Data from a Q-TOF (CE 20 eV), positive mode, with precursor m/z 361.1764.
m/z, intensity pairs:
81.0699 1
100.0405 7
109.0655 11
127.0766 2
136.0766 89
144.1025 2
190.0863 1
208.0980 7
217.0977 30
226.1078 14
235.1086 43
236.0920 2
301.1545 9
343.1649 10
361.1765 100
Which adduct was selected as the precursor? [M+H]+
Q: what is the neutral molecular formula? C19H24N2O5
Name: 2-{1-[1-(4-methoxyphenyl)-5-oxopyrrolidine-3-amido]cyclopentyl}acetic acid
Write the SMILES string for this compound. COc1ccc(N2CC(C(=O)NC3(CC(=O)O)CCCC3)CC2=O)cc1
